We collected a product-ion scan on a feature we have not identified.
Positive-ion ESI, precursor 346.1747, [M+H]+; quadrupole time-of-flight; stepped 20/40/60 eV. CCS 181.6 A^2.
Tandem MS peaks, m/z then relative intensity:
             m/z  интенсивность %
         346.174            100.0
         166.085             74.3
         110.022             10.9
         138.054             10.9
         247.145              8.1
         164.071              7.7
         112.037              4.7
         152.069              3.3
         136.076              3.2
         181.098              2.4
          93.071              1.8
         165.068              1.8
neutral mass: 345.1664
precursor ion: C16H23F3N3O2+
fragments: 247.145 C14H19N2O2+; 166.085 C7H11F3N+; 164.071 C9H10NO2+; 152.069 C6H9F3N+; 138.054 C5H7F3N+; 112.037 C3H5F3N+; 110.022 C3H3F3N+
formula: C16H22F3N3O2
rdbe: 6
groups: amide, phenol, tertiary amine, pyridine, piperidine, trifluoromethyl
smiles: N1(CC(F)(F)F)CCCC(NC(=O)c2cc(O)nc(C(C)C)c2)C1
